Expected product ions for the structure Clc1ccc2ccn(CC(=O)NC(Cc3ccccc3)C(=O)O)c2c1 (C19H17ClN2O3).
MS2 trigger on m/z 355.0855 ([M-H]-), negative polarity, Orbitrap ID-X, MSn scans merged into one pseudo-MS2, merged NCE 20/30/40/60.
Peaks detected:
150.0108 (100, C8H5ClN-), 147.0445 (83, C9H7O2-), 164.0707 (65, C9H10NO2-), 207.0315 (40, C10H8ClN2O-), 41.9982 (39, CNO-), 355.0833 (33, C19H16ClN2O3-), 72.0087 (23, C2H2NO2-), 311.0936 (13, C18H16ClN2O-), 103.0550 (12, C8H7-), 114.0345 (7, C8H4N-), 219.0315 (3, C11H8ClN2O-), 91.0548 (3, C7H7-)
